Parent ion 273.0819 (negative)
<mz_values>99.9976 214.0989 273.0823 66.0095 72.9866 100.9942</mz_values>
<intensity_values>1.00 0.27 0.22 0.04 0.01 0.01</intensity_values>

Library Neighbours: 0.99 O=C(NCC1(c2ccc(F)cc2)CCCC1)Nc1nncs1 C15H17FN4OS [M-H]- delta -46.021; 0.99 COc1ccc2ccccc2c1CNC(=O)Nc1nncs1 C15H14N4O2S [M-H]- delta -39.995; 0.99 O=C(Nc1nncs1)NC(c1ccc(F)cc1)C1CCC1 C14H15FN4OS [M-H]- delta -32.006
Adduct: [M-H]-
Formula: C13H14N4OS
Fragments: 99.9976 C2H2N3S-
Smiles: O=C(NCC1(c2ccccc2)CC1)Nc1nncs1
Instrument: Bruker timsTOF Pro 2
Collision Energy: 20/40/60 eV combined
Ccs: 167.8
